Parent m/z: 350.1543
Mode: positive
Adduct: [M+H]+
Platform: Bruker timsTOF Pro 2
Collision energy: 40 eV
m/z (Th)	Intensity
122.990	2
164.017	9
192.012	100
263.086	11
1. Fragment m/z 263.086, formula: C13H15N2O2S+
2. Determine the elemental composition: C17H23N3O3S
3. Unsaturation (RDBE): 8
4. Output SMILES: Cc1sc(-c2ccco2)nc1C(=O)NCC(C)CN1CCOCC1
